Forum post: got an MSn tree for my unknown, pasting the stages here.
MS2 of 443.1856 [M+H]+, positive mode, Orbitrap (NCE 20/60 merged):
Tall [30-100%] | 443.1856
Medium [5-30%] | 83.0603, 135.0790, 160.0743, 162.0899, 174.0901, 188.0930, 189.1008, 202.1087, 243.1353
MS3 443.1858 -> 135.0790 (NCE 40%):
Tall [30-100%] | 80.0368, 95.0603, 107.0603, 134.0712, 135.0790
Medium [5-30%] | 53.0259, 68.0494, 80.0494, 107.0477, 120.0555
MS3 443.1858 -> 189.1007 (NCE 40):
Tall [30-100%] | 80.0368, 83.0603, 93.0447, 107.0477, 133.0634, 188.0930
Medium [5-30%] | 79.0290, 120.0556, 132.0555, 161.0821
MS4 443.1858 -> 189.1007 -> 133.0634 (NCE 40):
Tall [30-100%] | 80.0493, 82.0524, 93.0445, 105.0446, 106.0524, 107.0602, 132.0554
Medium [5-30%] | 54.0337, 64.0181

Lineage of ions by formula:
C21H27N6O3S+ -(C14H18N3O3S)-> C7H9N3+
C21H27N6O3S+ -(C12H16NO3S)-> C9H11N5+ -(C2H4N2)-> C7H7N3+
Formula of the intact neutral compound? C21H26N6O3S
Structure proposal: COc1cc(S(=O)(=O)N2CCN(c3cc(-n4ccnc4C)ncn3)CC2)c(C)cc1C
